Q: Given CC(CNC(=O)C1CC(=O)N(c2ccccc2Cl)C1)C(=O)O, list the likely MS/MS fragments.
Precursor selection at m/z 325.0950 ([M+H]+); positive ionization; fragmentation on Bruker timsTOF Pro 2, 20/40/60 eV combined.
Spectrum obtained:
<pre>
77.0394/6 C6H5+
130.0656/2 C9H8N+
138.0112/3 C7H5ClN+
140.0270/100 C7H7ClN+
168.0665/7 C8H10NO3+
186.0768/3 C8H12NO4+
194.0374/6 C10H9ClNO+
307.0853/3 C15H16ClN2O3+
325.0961/9 C15H18ClN2O4+
</pre>
CCS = 172.6
